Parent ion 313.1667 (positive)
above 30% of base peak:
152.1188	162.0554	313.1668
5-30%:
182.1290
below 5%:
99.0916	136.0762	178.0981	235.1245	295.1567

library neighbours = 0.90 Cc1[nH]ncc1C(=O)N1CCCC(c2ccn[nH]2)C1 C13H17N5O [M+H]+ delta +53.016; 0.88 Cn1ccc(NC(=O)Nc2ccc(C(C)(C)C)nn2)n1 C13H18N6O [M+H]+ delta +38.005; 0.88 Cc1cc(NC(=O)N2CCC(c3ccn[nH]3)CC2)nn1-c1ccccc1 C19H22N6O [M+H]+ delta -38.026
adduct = [M+H]+
formula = C17H20N4O2
precursor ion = C17H21N4O2+
groups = amide; pyridine; piperidine; pyrazole
smiles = O=C(c1ccc(C2CC2)nc1O)N1CCCC(c2ccn[nH]2)C1
instrument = Bruker timsTOF Pro 2
collision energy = 20 eV
ccs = 174.2
